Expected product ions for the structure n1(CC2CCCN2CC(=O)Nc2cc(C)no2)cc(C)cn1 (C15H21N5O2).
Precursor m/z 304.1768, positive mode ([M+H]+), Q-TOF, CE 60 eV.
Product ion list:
mass/charge, I
68.050, 5
69.071, 6
77.039, 4
79.055, 4
80.050, 7
81.045, 5
81.058, 6
82.029, 15
82.066, 8
84.081, 7
94.065, 7
95.061, 5
96.081, 100
111.056, 3
124.076, 14
Collision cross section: 175.5
